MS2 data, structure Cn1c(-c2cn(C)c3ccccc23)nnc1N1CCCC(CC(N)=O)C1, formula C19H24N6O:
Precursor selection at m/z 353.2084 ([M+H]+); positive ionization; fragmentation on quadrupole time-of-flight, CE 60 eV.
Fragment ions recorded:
79.0548 (6), 81.0706 (8), 131.0735 (13), 144.0812 (9), 145.0764 (20), 155.0610 (10), 156.0686 (100), 169.0768 (5), 170.0742 (7), 184.0872 (5), 186.1028 (9), 225.1096 (7), 226.1094 (26), 228.1249 (10), 240.1248 (31), 264.1249 (6), 266.1402 (11), 278.1411 (6), 280.1562 (15)
